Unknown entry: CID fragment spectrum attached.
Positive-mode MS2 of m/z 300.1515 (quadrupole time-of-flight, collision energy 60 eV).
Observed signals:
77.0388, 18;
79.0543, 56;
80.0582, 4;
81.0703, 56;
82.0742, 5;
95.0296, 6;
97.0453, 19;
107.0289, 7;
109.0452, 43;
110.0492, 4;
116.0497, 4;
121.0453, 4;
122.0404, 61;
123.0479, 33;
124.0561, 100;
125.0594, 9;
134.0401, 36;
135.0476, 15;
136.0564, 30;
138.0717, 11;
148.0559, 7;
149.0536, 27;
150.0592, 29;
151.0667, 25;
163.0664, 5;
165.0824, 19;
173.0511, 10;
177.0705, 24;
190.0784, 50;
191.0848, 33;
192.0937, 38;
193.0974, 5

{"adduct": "[M+H]+", "formula": "C17H18FN3O", "name": "N-[4-(4-fluorophenyl)-1-methyl-1H-imidazol-5-yl]cyclohex-3-ene-1-carboxamide", "smiles": "Cn1cnc(-c2ccc(F)cc2)c1NC(=O)C1CC=CCC1"}
